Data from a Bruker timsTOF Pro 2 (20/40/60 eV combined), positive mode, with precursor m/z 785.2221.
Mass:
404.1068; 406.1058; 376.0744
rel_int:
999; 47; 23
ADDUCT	[2M+Na]+
NEUTRAL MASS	381.1159
FORMULA	C17H20FN3O4S
RDBE	9
